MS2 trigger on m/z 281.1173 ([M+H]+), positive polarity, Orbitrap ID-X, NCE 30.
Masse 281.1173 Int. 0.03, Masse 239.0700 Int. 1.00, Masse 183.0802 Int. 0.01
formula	C18H16O3
class	Phenylpropanoids and polyketides > Isoflavonoids > Isoflav-2-enes
smiles	CC(C)Oc1ccc2c(=O)c(-c3ccccc3)coc2c1
name	ipriflavone
